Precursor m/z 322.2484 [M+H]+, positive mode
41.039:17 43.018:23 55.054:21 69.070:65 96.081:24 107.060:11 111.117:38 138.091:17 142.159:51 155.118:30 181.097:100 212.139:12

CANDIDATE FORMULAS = C13H32ClN7 (+1.1 ppm), C18H31N3O2 (-1.6 ppm), C11H28FN9O (+3.2 ppm), C11H31N9S (-3.7 ppm)
FORMULA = C18H31N3O2
FRAGMENTS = 181.097 C9H13N2O2+, 142.159 C9H20N+, 69.070 C5H9+
SMILES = Cc1noc(C)c1C(C)CNC(=O)N(C)C1CCC(C)(C)CC1
INSTRUMENT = Orbitrap ID-X, MSn scans merged into one pseudo-MS2
COLLISION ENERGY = NCE 20/30/40/60 merged
